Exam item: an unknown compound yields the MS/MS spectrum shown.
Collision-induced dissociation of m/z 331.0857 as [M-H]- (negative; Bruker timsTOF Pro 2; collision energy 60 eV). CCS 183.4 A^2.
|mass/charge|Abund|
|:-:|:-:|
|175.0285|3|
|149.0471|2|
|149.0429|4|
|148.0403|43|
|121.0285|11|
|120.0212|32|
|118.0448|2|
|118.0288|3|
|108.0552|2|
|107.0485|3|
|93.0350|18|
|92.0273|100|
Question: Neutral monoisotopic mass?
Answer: 332.0928
Question: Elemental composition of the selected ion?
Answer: C17H16ClN2O3-
Question: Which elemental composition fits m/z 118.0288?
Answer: C7H4NO-
Question: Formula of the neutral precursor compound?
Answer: C17H17ClN2O3
Question: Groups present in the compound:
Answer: amide; methoxy; benzene ring; aryl chloride
Question: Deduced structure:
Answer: COc1ccc(C(=O)NCC(=O)NCc2cccc(Cl)c2)cc1
